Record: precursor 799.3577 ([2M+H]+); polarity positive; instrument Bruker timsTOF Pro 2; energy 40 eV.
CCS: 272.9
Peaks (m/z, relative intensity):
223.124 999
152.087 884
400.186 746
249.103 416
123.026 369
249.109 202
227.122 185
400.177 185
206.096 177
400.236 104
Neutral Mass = 399.1758
Formula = C22H23F2N3O2
Fragments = 249.103 C13H14FN2O2+; 223.124 C12H16FN2O+; 152.087 C9H11FN+
Rdbe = 12
Smiles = O=C(NC1CCN(C(=O)c2ccccc2F)CC1)NC1CC1c1cccc(F)c1
